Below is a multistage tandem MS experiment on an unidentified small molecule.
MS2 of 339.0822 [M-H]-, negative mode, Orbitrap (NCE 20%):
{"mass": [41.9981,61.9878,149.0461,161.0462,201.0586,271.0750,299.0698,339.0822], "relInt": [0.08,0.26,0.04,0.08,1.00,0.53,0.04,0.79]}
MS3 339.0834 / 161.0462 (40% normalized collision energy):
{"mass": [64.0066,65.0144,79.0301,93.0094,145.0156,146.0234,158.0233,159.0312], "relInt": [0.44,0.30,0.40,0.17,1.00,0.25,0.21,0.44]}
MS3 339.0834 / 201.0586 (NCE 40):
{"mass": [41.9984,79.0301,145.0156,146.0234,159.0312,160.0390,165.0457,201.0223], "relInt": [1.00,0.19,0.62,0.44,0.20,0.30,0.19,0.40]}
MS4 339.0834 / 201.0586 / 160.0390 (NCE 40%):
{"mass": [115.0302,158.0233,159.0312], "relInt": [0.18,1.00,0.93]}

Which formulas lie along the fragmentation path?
C15H14ClF2N4O-, minus C8H9ClF2 gives C7H5N4O-
1. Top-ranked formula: C15H15ClF2N4O
2. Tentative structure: Cn1ncc(NC(=O)N2CC(c3ccc(Cl)cc3)C2)c1C(F)F
